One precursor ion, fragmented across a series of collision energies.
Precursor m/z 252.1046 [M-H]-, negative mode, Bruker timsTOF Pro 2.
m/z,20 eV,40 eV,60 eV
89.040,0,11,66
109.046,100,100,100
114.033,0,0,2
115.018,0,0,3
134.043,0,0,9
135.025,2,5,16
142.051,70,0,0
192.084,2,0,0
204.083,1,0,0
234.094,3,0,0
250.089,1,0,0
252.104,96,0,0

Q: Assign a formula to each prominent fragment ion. 142.051 C6H8NO3-; 135.025 C8H4FO-; 109.046 C7H6F-; 89.040 C7H5-. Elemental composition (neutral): C13H16FNO3. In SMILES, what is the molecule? O=C(Cc1cccc(F)c1)NC1(CO)CCOC1. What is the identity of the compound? 2-(3-fluorophenyl)-N-[3-(hydroxymethyl)oxolan-3-yl]acetamide.
